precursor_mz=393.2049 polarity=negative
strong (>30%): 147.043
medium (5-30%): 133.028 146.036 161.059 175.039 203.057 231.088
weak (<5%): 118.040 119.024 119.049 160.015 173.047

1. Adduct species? [M-H]-
2. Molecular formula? C21H26N6O2
3. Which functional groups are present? amide; tertiary amine; aniline nitrogen; benzene ring; pyridine; piperazine; pyrazole
4. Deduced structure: Cn1ncc2c(O)c(C(=O)NCC(C)N3CCN(c4ccccc4)CC3)cnc21
5. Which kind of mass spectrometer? Bruker timsTOF Pro 2
6. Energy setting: 60 eV
7. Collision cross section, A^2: 216.8
